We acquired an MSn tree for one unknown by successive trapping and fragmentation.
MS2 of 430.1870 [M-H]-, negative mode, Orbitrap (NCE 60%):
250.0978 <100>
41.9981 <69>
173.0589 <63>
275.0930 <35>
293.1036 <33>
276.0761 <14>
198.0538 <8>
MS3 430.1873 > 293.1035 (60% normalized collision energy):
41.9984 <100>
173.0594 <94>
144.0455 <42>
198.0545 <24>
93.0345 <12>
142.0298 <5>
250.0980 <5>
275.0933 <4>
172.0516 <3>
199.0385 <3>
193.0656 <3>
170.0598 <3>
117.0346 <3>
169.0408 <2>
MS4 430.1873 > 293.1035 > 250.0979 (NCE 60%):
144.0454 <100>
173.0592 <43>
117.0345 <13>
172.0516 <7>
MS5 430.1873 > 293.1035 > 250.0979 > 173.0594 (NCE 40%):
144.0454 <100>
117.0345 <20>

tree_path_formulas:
C24H24N5O3- -(C8H11NO)-> C16H13N4O2- -(CHNO)-> C15H12N3O- -(C6H5)-> C9H7N3O-
formula	C24H25N5O3
smiles	C=CC(=O)N1CCCC(n2nc(-c3ccc(Oc4ccccc4)cc3)c(C(N)=O)c2N)C1
name	Btk inhibitor 2
